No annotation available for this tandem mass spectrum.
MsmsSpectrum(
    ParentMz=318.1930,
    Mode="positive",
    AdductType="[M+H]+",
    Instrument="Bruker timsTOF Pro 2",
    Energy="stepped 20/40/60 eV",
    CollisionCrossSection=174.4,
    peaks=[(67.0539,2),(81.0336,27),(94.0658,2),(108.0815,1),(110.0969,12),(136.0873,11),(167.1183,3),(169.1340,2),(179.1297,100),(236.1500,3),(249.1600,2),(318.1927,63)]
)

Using [M+H]+, the arithmetic 318.1930 - 1.0073 gives 317.1857 Da for M.
15 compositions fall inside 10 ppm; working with C16H23N5O2 (+1.7 ppm; RDBE 8).
So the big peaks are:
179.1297 C9H15N4+, loss of C7H9NO2
167.1183 C9H15N2O+, loss of C7H9N3O
136.0873 C7H10N3+, loss of C9H14N2O2
110.0969 C7H12N+, loss of C9H12N4O2
81.0336 C5H5O+, loss of C11H19N5O
Which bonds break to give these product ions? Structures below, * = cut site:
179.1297 *CN1CCCC(Cn2cncn2)C1
110.0969 *CC1CCCN(C*)C1
81.0336 *Cc1ccco1
We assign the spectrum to N-[(furan-2-yl)methyl]-N-methyl-2-{3-[(1H-1,2,4-triazol-1-yl)methyl]piperidin-1-yl}acetamide, formula C16H23N5O2, SMILES CN(Cc1ccco1)C(=O)CN1CCCC(Cn2cncn2)C1.
